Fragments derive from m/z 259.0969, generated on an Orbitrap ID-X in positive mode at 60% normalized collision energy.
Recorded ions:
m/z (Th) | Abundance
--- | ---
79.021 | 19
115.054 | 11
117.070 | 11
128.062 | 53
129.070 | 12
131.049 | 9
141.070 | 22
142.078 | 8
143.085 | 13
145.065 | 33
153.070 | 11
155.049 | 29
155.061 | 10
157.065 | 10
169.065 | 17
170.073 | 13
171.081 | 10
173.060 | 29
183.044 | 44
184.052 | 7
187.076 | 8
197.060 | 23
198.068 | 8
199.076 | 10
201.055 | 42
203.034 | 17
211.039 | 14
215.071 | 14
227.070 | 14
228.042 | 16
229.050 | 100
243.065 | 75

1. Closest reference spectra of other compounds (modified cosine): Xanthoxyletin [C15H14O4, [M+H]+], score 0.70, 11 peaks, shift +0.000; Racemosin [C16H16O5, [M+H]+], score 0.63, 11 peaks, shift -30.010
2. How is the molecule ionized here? [M+H]+
3. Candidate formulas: C7H16ClFN4O3 (+0.5 ppm), C15H14O4 (+1.6 ppm), C16H10N4 (-3.6 ppm); 13 CHNOPSFCl formulas within 5 ppm
4. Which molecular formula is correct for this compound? C15H14O4
5. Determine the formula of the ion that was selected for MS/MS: C15H15O4+
6. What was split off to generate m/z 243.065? CH4
7. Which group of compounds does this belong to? Coumarins and derivatives / Pyranocoumarins
8. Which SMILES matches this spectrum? COc1c2c(cc3ccc(=O)oc13)C=CC(C)(C)O2
9. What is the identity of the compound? Luvangetin
10. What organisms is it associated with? Zanthoxylum avicennae, Zanthoxylum ailanthoides, Brosimum rubescens, Brosimum gaudichaudii, among others
